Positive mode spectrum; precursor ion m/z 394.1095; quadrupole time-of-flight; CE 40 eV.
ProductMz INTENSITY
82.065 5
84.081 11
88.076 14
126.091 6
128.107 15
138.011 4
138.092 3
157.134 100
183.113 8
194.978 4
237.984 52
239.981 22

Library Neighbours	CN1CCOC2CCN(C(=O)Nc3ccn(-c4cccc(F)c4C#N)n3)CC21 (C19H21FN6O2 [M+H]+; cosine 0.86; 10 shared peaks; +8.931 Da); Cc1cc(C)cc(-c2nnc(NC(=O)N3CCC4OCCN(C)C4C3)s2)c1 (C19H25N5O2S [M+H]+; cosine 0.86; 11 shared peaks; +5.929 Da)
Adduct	[M+H]+
Neutral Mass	393.1026
Candidate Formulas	C17H20ClN5O2S (-1.0 ppm), C13H24N5O3PS2 (-9.1 ppm), C18H19NO9 (-9.6 ppm); 154 CHNOPSFCl formulas within 10 ppm
Formula	C17H20ClN5O2S
Fragments	237.984 C9H5ClN3OS+; 157.134 C8H17N2O+; 128.107 C7H14NO+; 88.076 C4H10NO+; 84.081 C5H10N+
Smiles	CN1CCOC2CCN(C(=O)Nc3nnc(-c4cccc(Cl)c4)s3)CC21
